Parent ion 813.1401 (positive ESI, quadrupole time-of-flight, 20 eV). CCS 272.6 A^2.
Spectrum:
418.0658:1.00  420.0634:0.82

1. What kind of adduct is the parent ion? [2M+Na]+
2. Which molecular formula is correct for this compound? C16H19BrFN5O
